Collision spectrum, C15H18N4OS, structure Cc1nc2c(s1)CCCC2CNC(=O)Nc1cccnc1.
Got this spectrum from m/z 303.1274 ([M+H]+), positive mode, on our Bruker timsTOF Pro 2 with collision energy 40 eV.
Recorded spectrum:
mz:
78.035 81.070 91.055 97.011 121.040 125.043 154.069 166.069 168.065 183.096 209.075
INTENSITY:
0.02 0.02 0.08 0.03 1.00 0.19 0.12 0.59 0.04 0.08 0.03
